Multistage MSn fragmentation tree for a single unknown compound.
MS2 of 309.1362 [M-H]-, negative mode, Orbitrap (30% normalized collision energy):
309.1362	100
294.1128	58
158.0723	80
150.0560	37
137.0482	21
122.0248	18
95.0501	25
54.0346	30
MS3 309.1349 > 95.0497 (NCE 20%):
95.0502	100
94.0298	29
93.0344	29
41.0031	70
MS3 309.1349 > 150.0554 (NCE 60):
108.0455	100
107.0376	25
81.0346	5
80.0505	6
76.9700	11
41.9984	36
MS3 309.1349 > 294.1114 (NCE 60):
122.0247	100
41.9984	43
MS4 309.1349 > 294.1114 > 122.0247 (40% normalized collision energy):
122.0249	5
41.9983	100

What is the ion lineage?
C17H17N4O2- -(C11H10N4O)-> C6H7O-
C17H17N4O2- -(C9H9N3)-> C8H8NO2-
C17H17N4O2- -(CH3)-> C16H14N4O2- -(C10H10N3)-> C6H4NO2-
Question: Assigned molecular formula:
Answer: C17H18N4O2
Question: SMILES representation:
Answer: Cc1cc(C(=O)NCc2cc(-c3ccncc3)nn2C)c(C)o1
